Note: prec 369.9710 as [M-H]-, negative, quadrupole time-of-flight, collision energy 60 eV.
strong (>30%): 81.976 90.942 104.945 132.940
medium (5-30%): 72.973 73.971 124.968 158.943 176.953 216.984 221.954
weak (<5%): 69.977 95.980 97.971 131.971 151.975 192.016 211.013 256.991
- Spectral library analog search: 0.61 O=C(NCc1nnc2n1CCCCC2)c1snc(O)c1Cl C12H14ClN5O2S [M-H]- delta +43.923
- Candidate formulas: C11H9ClF3N3O2S2 (+1.6 ppm), C16H3ClF5NO2 (+2.8 ppm), C15H8Cl2FNO5 (+5.2 ppm); 134 CHNOPSFCl formulas within 10 ppm
- Give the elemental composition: C11H9ClF3N3O2S2
- Candidate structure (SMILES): CC(C)(NC(=O)c1snc(O)c1Cl)c1nc(C(F)(F)F)cs1
